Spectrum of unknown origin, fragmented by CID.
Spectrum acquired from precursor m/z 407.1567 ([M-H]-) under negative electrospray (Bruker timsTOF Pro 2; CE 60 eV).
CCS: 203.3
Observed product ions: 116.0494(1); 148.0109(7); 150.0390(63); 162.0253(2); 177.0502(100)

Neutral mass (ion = [M-H]-): 407.1567 + 1.0073 = 408.1640 Da.
Taking C22H24N4O2S from the 148 candidates at 10 ppm (+4.8 ppm error, RDBE 13).
Fragment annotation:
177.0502 C9H9N2S-, loss of C13H14N2O2
150.0390 C8H8NS-, loss of C14H15N3O2
148.0109 C7H4N2S-, loss of C15H19N2O2
Fragment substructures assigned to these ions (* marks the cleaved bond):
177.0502 *Nc1nc2ccc(CC)cc2s1
150.0390 *Cc1ccc2nc(*)sc2c1
148.0109 *Nc1nc2ccc(*)cc2s1
Annotation: CCc1ccc2nc(NC(=O)NCC3CC(=O)N(Cc4ccccc4)C3)sc2c1, C22H24N4O2S
